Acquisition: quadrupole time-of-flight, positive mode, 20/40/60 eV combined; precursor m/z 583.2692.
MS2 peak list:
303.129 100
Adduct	[2M+Na]+
Formula	C12H19F3N2O2
